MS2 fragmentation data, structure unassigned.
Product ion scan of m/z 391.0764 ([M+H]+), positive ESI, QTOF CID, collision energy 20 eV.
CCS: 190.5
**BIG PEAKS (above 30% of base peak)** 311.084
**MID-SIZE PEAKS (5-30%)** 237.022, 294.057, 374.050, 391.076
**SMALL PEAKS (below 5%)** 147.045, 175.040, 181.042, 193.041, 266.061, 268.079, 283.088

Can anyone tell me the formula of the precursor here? C18H16FN2O5S+. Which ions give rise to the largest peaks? 374.050 C18H13FNO5S+; 311.084 C17H12FN2O3+; 294.057 C17H9FNO3+; 283.088 C16H12FN2O2+. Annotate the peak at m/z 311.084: C17H12FN2O3+. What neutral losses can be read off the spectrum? H3N (ammonia) to 374.050. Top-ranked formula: C18H15FN2O5S. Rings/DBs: 12. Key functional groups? amide; benzene ring; furan; aryl fluoride. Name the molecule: N-(3-carbamoyl-4-fluorophenyl)-3-(methanesulfonylmethyl)-1-benzofuran-2-carboxamide. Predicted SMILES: CS(=O)(=O)Cc1c(C(=O)Nc2ccc(F)c(C(N)=O)c2)oc2ccccc12.
